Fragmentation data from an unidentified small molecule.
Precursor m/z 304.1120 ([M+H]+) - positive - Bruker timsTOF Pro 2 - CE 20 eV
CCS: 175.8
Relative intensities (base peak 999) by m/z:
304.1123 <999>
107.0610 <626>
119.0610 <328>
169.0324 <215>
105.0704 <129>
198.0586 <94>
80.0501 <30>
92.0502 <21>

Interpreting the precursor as [M+H]+ gives M = 304.1120 - 1.0073, i.e. 303.1047 Da.
Mass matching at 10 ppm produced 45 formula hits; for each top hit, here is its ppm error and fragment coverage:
C8H17N9S2 -0.4 ppm, 100%
C13H11F2N7 +1.1 ppm, 100%
C15H17N3O2S +1.9 ppm, 100%
No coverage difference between C15H17N3O2S and C8H17N9S2 was observed; formula = C15H17N3O2S (+1.9 ppm, RDBE 9).
Fragments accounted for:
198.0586 C9H12NO2S+, loss of C6H6N2
169.0324 C8H9O2S+, loss of C7H9N3
119.0610 C7H7N2+, loss of C8H11NO2S
107.0610 C6H7N2+, loss of C9H11NO2S
105.0704 C8H9+, loss of C7H9N3O2S
80.0501 C5H6N+, loss of C10H12N2O2S
Fragment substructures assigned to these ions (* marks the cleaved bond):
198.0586 *CNS(=O)(=O)c1ccccc1CC
169.0324 *S(=O)(=O)c1ccccc1CC
119.0610 *Cc1cnn(CC#C)c1
107.0610 *c1cnn(CC#C)c1
Our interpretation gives 2-ethyl-N-{[1-(prop-2-yn-1-yl)-1H-pyrazol-4-yl]methyl}benzene-1-sulfonamide (C15H17N3O2S): n1cc(CNS(=O)(=O)c2ccccc2CC)cn1CC#C
